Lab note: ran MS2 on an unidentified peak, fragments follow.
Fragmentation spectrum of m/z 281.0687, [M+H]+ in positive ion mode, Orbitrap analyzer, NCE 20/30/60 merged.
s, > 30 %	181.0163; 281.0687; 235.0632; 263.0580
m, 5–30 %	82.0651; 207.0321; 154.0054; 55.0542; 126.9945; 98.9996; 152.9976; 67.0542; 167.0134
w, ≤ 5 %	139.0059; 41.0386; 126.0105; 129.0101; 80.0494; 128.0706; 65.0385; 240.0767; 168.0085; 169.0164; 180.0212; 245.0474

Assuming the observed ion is [M+H]+, M is 281.0687 - 1.0073 = 280.0614 Da.
Taking C13H13ClN2O3 from the 23 candidates at 5 ppm (-0.2 ppm error, RDBE 8).
Proposed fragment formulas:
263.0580 C13H12ClN2O2+, loss of water (H2O)
235.0632 C12H12ClN2O+, loss of formic acid (or H2O + CO) (CH2O2)
207.0321 C10H8ClN2O+, loss of C3H6O2
181.0163 C8H6ClN2O+, loss of C5H8O2
82.0651 C5H8N+, loss of C8H6ClNO3
Match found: C13H13ClN2O3 / O=C(O)C1CCN(c2noc3ccc(Cl)cc23)CC1
